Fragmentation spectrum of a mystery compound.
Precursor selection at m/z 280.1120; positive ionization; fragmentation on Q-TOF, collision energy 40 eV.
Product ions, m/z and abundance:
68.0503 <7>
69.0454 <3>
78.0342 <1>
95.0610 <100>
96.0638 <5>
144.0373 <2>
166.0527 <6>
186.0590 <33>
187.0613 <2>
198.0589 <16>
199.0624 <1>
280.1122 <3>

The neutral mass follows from [M+H]+ as 280.1120 - 1.0073 = 279.1047 Da.
Tolerance 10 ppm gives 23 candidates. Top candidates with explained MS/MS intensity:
C11H11F2N7 +1.2 ppm, 100%
C10H18FN3O3S -2.0 ppm, 95%
C8H18ClN7S +5.1 ppm, 94%
C10H15F2N3O4 +6.0 ppm, 99%
Fragment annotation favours C11H11F2N7, with a +1.2 ppm error and RDBE of 9.
Major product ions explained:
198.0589 C7H6F2N5+, loss of C4H6N2
186.0590 C6H6F2N5+, loss of C5H6N2
166.0527 C6H5FN5+, loss of C5H7FN2
95.0610 C5H7N2+, loss of C6H5F2N5
69.0454 C3H5N2+, loss of C8H7F2N5
Structure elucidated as FC(F)c1cc(NCCc2cc[nH]n2)n2ncnc2n1; its formula is C11H11F2N7.
